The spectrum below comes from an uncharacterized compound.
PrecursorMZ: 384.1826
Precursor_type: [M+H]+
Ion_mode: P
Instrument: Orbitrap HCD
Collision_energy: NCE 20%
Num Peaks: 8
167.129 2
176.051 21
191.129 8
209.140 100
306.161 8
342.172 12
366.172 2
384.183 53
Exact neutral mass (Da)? 383.1758. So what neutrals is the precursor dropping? C2H2O (ketene) to 342.172. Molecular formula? C20H22FN5O2. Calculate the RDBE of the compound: 12. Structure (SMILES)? N1(C(=O)Cc2c[nH]c3cc(F)ccc23)CCCC(c2[nH]ncc2NC(C)=O)C1.
